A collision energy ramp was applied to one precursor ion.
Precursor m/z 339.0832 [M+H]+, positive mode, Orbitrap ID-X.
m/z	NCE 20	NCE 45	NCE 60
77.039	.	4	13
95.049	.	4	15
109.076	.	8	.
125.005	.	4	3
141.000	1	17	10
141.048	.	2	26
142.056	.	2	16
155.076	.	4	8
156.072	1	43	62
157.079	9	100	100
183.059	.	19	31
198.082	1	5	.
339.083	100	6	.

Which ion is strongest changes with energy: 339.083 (C15H19N2O3S2+) at the low end, 157.079 (C7H13N2S+) at the high end.
Fragment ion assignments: 183.059 C8H11N2OS+; 157.079 C7H13N2S+; 156.072 C7H12N2S+; 142.056 C6H10N2S+; 141.048 C6H9N2S+; 141.000 C6H5O2S+; 77.039 C6H5+
Proposed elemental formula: C15H18N2O3S2
Proposed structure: CC(C)(C)c1csc(NC(=O)CS(=O)(=O)c2ccccc2)n1
